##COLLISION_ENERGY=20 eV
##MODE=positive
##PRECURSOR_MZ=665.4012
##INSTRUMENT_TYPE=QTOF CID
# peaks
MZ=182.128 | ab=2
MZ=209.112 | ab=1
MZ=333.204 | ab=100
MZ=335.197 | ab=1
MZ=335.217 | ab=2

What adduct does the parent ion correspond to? [2M+H]+
Candidate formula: C16H24N6O2
Which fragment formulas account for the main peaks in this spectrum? 333.204 C16H25N6O2+
Output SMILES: CCCn1cc(NC(=O)N2CCCCCC2c2noc(C)n2)cn1
What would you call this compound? 2-(5-methyl-1,2,4-oxadiazol-3-yl)-N-(1-propyl-1H-pyrazol-4-yl)azepane-1-carboxamide
